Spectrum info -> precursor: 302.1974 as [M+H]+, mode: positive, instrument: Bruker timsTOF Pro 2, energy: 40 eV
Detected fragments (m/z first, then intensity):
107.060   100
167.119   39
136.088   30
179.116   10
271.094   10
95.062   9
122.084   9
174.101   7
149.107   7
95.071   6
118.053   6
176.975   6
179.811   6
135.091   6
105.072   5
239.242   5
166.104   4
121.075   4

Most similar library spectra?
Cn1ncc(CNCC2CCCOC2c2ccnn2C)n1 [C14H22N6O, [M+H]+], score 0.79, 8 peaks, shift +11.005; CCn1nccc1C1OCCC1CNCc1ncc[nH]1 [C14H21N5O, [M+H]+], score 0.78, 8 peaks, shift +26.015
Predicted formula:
C16H23N5O
Structure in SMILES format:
CCc1nnc(C2CCCN(Cc3cnc(C)nc3)C2C)o1
